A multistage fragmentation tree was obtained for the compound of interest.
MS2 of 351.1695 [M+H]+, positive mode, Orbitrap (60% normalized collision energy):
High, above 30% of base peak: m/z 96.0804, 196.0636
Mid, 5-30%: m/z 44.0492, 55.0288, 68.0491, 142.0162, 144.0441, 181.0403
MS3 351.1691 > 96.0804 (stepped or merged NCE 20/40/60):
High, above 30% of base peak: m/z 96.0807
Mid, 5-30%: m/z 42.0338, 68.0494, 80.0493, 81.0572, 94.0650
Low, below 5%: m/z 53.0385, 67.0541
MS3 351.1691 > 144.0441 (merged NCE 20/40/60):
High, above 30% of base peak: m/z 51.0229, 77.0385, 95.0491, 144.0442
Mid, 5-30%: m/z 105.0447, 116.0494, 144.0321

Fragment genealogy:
C16H24ClN6O+ -(C10H14ClN5O)-> C6H10N+
formula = C16H23ClN6O
smiles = CC(C)c1noc(CN2CCC(N(C)c3ncc(Cl)cn3)CC2)n1
